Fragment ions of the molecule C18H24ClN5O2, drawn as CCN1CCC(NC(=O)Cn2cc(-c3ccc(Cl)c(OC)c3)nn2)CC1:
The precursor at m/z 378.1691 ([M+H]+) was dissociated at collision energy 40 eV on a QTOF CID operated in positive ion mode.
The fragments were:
Dominant (> 30 %): 155.1186 [C8H15N2O+]; 96.0810 [C6H10N+]; 82.0652 [C5H8N+]; 112.1125 [C7H14N+]; 112.0759 [C6H10NO+]; 111.1047 [C7H13N+] | Intermediate (5–30 %): 110.0966 [C7H12N+]; 127.1234 [C7H15N2+]; 72.0809 [C4H10N+]; 70.0652 [C4H8N+]; 141.1028 [C7H13N2O+]; 84.0808 [C5H10N+]; 113.1079 [C6H13N2+]; 126.0907 [C7H12NO+]; 108.0812 [C7H10N+]; 99.0917 [C5H11N2+]
